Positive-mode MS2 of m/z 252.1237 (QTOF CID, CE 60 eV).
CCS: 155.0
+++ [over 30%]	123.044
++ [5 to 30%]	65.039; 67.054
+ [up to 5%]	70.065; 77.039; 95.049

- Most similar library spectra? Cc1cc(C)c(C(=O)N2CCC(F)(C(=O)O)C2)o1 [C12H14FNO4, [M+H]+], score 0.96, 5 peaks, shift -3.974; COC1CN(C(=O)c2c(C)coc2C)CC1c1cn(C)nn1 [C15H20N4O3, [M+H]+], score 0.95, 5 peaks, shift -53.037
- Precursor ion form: [M+H]+
- Formula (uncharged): C13H17NO4
- rdbe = 6
- In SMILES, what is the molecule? Cc1cc(C)c(C(=O)N2CCCC2CC(=O)O)o1
